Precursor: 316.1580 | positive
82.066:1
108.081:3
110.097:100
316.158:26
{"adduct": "[M+H]+", "neutral_mass": "315.1495", "candidate_formulas": "C16H18FN5O (+3.8 ppm), C13H28ClFNO2P (-7.3 ppm), C11H18F5N5 (+7.9 ppm), C11H27ClN3O3P (+9.1 ppm); 32 CHNOPSFCl formulas within 10 ppm", "formula": "C16H18FN5O", "precursor_ion": "C16H19FN5O+", "fragments": "110.097 C7H12N+", "smiles": "O=C(Nc1ccn(-c2ncccc2F)n1)C12CCCN1CCC2", "instrument": "Bruker timsTOF Pro 2", "collision_energy": "stepped 20/40/60 eV", "ccs": "171.0"}
